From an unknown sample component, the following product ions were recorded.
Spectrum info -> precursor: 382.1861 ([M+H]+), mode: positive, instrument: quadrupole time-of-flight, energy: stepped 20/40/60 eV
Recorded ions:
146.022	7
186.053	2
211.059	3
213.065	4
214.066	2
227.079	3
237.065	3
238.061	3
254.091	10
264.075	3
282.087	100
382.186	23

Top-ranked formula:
C18H22F3N5O
Proposed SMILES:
CC(C)c1c(C(=O)N2CCC(CN)C2)cnn1-c1ccc(C(F)(F)F)cn1
Name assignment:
1-{1-[5-(propan-2-yl)-1-[5-(trifluoromethyl)pyridin-2-yl]-1H-pyrazole-4-carbonyl]pyrrolidin-3-yl}methanamine
